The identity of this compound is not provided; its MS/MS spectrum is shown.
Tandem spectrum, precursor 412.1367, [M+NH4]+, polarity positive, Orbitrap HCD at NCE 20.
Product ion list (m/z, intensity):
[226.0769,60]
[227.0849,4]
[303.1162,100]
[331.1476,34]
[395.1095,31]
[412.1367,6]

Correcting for [M+NH4]+, the parent compound comes out at 412.1367 - 18.0338 = 394.1029 Da.
Accurate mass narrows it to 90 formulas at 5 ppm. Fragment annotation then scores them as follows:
C17H20FN4O2PS 0.0 ppm, 100%
C13H25F2O7PS +0.5 ppm, 100%
C16H22ClF2N2O3P +1.0 ppm, 100%
C16H16F2N6O2S +1.3 ppm, 100%
C18H22N2O4S2 +2.0 ppm, 100%
Parsimony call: C18H22N2O4S2 (+2.0 ppm, RDBE 9) beats C13H25F2O7PS, which covers the fragments equally but needs more heteroatom kinds.
Identify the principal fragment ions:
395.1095 C18H23N2O4S2+, loss of ammonia from the adduct (H3N)
331.1476 C18H23N2O2S+, loss of H3NO2S
303.1162 C16H19N2O2S+, loss of C2H7NO2S
227.0849 C10H15N2O2S+, loss of C8H11NO2S
226.0769 C10H14N2O2S+, loss of C8H12NO2S
Q: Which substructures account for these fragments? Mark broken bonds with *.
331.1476 *CCCN(*)c1ccc(C)c(NS(=O)(=O)CCc2ccccc2)c1
303.1162 *CN(*)c1ccc(C)c(NS(=O)(=O)CCc2ccccc2)c1
227.0849 *Nc1cc(N2CCCS2(=O)=O)ccc1C
226.0769 *Nc1cc(N2CCCS2(=O)=O)ccc1C
Confirmed: Cc1ccc(N2CCCS2(=O)=O)cc1NS(=O)(=O)CCc1ccccc1 (C18H22N2O4S2).
